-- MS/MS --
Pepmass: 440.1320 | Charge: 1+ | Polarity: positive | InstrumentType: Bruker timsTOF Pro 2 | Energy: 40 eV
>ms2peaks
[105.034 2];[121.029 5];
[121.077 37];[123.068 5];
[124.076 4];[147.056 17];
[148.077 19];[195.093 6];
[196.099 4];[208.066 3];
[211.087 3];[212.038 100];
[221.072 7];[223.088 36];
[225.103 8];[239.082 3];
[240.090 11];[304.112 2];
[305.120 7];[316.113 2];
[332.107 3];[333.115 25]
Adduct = [M+H]+
Precursor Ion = C19H26N3O5S2+
Formula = C19H25N3O5S2
Groups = amide, aniline nitrogen, sulfonamide, benzene ring
Smiles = CCCS(=O)(=O)Nc1cccc(NC(=O)c2ccc(S(=O)(=O)NCC)cc2)c1C
Name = 4-(ethylsulfamoyl)-N-[2-methyl-3-(propane-1-sulfonamido)phenyl]benzamide
